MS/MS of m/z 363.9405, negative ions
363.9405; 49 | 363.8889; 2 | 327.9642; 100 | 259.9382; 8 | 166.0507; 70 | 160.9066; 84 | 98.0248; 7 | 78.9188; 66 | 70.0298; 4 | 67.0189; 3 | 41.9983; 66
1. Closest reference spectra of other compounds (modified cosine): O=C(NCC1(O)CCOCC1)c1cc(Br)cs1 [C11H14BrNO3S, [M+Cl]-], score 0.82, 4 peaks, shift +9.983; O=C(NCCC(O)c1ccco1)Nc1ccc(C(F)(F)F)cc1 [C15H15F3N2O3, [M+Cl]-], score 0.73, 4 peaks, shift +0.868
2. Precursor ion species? [M+Cl]-
3. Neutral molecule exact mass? 328.9721
4. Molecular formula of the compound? C12H12BrNO3S
5. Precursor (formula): C12H12BrClNO3S-
6. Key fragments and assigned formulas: 327.9642 C12H11BrNO3S-; 166.0507 C8H8NO3-; 160.9066 C4H2BrS-; 78.9188 Br-; 41.9983 CNO-
7. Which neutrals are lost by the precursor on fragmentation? ClH (hydrogen chloride) to 327.9642
8. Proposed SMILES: CC(O)(CNC(=O)c1cc(Br)cs1)c1ccco1
9. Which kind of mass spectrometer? Orbitrap ID-X, MSn scans merged into one pseudo-MS2
10. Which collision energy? NCE 15/20/40/60 merged
